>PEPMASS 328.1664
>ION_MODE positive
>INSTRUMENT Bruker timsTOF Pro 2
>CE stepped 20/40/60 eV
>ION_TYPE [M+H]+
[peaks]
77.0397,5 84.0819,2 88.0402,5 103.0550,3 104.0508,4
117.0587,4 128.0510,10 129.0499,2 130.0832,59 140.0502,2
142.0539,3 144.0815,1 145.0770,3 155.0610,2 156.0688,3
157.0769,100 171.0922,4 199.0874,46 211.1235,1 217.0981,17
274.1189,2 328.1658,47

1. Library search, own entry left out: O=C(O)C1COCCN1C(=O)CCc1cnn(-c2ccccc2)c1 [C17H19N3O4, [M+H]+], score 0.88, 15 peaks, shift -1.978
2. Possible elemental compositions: C18H21N3O3 (+2.5 ppm), C16H23F2N3S (+3.2 ppm), C18H24ClF2N (+7.9 ppm); 36 CHNOPSFCl formulas within 10 ppm
3. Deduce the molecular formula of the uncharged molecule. C18H21N3O3
4. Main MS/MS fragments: 217.0981 C12H13N2O2+, 199.0874 C12H11N2O+, 157.0769 C10H9N2+
5. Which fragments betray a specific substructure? 77.0397 = phenyl
6. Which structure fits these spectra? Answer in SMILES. O=C(O)CN(C(=O)CCc1cnn(-c2ccccc2)c1)C1CCC1
